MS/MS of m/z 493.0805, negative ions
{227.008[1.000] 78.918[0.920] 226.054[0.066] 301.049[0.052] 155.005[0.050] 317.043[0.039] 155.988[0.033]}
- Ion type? [M-H]-
- Neutral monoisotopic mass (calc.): 494.0875
- Chemical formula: C22H27BrN2O4S
- Inferred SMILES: Cc1cc(OCC(=O)Nc2ccc(S(=O)(=O)N3CCCC3)cc2)c(C(C)C)cc1Br
- MS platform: Orbitrap ID-X
- Energy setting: NCE 60%
